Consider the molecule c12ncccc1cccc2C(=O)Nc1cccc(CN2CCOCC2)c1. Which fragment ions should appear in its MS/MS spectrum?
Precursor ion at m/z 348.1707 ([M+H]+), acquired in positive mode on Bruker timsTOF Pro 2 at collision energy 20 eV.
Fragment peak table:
MINOR, 0-5%	106.0650, 263.1137, 330.1599
DOMINANT, 30-100%	156.0448, 261.1026, 348.1711
CCS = 188.0
